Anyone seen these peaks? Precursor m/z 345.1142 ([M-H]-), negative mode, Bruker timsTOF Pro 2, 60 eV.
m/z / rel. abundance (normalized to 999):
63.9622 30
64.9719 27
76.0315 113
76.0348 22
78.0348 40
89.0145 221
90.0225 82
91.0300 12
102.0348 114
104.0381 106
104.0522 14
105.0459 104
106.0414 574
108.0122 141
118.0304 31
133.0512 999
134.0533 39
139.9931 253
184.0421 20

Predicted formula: C15H18N6O2S. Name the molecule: N,N-dimethyl-4-[({2-methyl-[1,2,4]triazolo[1,5-b]pyridazin-6-yl}amino)methyl]benzene-1-sulfonamide. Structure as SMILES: Cc1nc2ccc(NCc3ccc(S(=O)(=O)N(C)C)cc3)nn2n1.
